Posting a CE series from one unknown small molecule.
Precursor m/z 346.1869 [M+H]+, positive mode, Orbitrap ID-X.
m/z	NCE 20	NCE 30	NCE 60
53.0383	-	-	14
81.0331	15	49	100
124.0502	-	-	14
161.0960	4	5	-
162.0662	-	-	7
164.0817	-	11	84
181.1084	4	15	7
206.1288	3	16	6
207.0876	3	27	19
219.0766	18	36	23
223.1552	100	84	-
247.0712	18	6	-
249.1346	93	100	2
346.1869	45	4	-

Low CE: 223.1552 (C11H19N4O+) most intense. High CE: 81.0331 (C5H5O+) most intense.
Fragments: 249.1346 C12H17N4O2+; 223.1552 C11H19N4O+; 207.0876 C9H11N4O2+; 206.1288 C11H16N3O+; 181.1084 C8H13N4O+; 164.0817 C8H10N3O+; 124.0502 C5H6N3O+; 81.0331 C5H5O+
Formula: C17H23N5O3
Name: 1-[(FURAN-2-YL)METHYL]-3-[1-(3-PROPOXYPYRAZIN-2-YL)PYRROLIDIN-3-YL]UREA
Smiles: n1ccnc(OCCC)c1N1CCC(NC(=O)NCc2ccco2)C1
